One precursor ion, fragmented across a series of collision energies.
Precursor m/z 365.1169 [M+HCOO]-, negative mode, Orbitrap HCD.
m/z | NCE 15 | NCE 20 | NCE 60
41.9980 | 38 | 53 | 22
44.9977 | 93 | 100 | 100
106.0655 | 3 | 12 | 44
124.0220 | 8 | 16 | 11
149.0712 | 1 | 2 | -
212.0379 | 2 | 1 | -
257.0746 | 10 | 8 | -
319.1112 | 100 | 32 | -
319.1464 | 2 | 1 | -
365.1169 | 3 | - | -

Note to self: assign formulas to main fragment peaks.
319.1112 C16H19N2O3S-; 257.0746 C14H13N2OS-; 124.0220 C6H6NS-; 106.0655 C7H8N-; 41.9980 CNO-
Give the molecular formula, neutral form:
C16H20N2O3S
Translate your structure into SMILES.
Cc1ccccc1NC(=O)NCC(OCCO)c1cccs1
